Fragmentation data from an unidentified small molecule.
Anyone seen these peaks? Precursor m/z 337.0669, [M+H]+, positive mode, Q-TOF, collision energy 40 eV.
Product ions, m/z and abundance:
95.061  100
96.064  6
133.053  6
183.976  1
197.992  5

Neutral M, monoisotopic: 336.0586. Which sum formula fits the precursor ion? C14H18BrN4O+. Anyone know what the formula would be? C14H17BrN4O. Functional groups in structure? amide; tertiary amine; benzene ring; imidazole; aryl bromide. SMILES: CN(Cc1nccn1C)C(C(N)=O)c1cccc(Br)c1.
